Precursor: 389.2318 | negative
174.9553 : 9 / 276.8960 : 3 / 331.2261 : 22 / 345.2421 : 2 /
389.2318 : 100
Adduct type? [M-H]-
Formula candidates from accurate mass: C17H35N4O4P (-1.3 ppm), C13H32F2N6O5 (-2.9 ppm), C23H34O5 (-4.0 ppm); 21 CHNOPSFCl formulas within 5 ppm
Which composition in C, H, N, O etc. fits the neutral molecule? C23H34O5
Which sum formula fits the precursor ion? C23H33O5-
Give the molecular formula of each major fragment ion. 331.2261 C21H31O3-
What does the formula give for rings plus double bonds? 7
What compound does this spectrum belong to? Treprostinil
Top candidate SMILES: CCCCCC(O)CCC1C(O)CC2Cc3c(cccc3OCC(=O)O)CC21
MS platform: Orbitrap ID-X
Which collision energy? NCE 20%
